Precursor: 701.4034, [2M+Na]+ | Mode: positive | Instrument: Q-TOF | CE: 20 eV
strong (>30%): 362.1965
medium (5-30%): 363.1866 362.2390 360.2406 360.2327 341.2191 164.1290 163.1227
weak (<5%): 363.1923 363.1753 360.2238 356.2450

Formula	C19H25N5O
Rdbe	10
Smiles	CNc1ccc(C(=O)N(C)CC2CCN(C)C2c2cccnc2)cn1
Name	N-methyl-N-{[(2R,3S)-1-methyl-2-(pyridin-3-yl)pyrrolidin-3-yl]methyl}-6-(methylamino)pyridine-3-carboxamide
